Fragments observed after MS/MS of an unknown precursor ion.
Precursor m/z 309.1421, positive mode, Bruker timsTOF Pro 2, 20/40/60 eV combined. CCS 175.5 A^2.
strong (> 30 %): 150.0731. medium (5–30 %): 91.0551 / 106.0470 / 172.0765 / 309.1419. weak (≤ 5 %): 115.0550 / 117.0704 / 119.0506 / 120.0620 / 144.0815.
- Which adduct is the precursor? [M+H]+
- What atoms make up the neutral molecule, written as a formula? C16H18F2N2O2
- Top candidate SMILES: Cc1ccc(-c2cc(CN3CCOCC(F)(F)C3)on2)cc1
- Molecule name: 6,6-difluoro-4-{[3-(4-methylphenyl)-1,2-oxazol-5-yl]methyl}-1,4-oxazepane
